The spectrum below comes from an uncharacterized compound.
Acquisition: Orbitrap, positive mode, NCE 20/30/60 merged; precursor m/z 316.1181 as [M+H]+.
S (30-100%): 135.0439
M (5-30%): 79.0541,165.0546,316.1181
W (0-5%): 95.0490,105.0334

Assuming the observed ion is [M+H]+, M is 316.1181 - 1.0073 = 315.1108 Da.
Formula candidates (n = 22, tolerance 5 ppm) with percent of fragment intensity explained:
C17H17NO5 +0.5 ppm, 100%
C10H17N7O3S -1.7 ppm, 100%
C14H18FNO6 -3.1 ppm, 100%
C12H18ClN5O3 +3.2 ppm, 100%
C11H18N5O4P +3.8 ppm, 100%
Coverage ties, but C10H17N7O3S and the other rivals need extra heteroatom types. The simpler C17H17NO5 is right (+0.5 ppm; RDBE 10).
Interpretation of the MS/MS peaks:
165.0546 C9H9O3+, loss of C8H9NO2
135.0439 C8H7O2+, loss of C9H11NO3; methylenedioxybenzyl or methoxybenzoyl
95.0490 C6H7O+, loss of C11H11NO4
79.0541 C6H7+, loss of C11H11NO5
For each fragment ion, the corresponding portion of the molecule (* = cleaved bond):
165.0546 *C(=O)c1c(OC)cccc1OC
135.0439 *Cc1ccc2c(c1)OCO2
Spectrum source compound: COc1cccc(OC)c1C(=O)NCc1ccc2c(c1)OCO2, C17H17NO5.
